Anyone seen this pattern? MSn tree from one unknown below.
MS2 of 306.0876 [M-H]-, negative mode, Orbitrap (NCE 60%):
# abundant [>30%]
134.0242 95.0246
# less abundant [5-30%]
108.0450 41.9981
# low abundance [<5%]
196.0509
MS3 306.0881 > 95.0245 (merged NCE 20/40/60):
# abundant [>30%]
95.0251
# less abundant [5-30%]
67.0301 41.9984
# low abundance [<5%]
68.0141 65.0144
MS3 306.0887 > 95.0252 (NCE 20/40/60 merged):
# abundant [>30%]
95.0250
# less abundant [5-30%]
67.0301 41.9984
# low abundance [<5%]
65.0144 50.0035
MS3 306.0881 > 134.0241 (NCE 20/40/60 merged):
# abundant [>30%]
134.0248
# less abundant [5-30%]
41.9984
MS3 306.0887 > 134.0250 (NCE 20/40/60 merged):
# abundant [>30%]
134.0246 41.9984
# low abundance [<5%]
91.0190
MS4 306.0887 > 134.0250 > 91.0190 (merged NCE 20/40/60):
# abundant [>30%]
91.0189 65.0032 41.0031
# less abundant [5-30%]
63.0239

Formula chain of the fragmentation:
C17H12N3O3- -(C13H9NO2)-> C4H3N2O-
C17H12N3O3- -(C13H9NO2)-> C4H3N2O-
C17H12N3O3- -(C10H8N2O)-> C7H4NO2- -(CHNO)-> C6H3O-
{"formula": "C17H13N3O3", "smiles": "O=C(Nc1ccccc1O)c1cccc(Oc2cnccn2)c1"}
